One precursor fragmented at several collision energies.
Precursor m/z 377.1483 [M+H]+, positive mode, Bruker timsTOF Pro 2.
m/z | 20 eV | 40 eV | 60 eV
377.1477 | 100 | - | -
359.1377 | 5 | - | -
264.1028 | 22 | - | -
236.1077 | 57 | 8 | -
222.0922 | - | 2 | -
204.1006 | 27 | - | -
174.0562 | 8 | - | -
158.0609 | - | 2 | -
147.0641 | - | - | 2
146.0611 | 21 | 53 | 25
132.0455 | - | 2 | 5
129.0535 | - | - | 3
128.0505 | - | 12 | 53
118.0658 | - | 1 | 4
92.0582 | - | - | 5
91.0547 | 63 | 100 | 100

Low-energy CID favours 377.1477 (C20H20F3N2O2+), whereas high-energy CID favours 91.0547 (C7H7+).
Major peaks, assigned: 264.1028 C17H14NO2+; 204.1006 C10H13F3N+; 91.0547 C7H7+. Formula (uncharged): C20H19F3N2O2. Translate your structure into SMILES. N(CCC(F)(F)F)(Cc1ccccc1)C(=O)CC1C(=O)Nc2ccccc21.
